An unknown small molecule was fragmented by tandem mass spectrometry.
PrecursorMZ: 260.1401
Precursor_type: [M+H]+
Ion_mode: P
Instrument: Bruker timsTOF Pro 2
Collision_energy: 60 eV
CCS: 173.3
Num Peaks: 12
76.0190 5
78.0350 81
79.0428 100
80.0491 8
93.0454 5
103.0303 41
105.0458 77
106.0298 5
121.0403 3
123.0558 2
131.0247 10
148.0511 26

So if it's [M+H]+, the molecule itself is 260.1401 - 1.0073 = 259.1328 Da.
Only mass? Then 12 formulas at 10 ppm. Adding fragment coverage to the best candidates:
C7H17N9S +0.2 ppm, 79%
C14H17N3O2 +2.9 ppm, 100%
C9H18ClN7 +6.2 ppm, 55%
C7H14FN9O +8.8 ppm, 86%
Top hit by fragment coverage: C14H17N3O2 [+2.9 ppm, RDBE 8]
Assigned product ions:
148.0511 C7H6N3O+, loss of C7H12O
105.0458 C6H5N2+, loss of C8H13NO2
103.0303 C6H3N2+, loss of C8H15NO2
79.0428 C5H5N+, loss of C9H13N2O2
78.0350 C5H4N+, loss of C9H14N2O2
Product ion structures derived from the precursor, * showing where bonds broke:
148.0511 *c1noc(-c2cccnc2)n1
79.0428 *c1cccnc1
78.0350 *c1cccnc1
Final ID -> CC1(C)CC(c2noc(-c3cccnc3)n2)CCO1 | C14H17N3O2
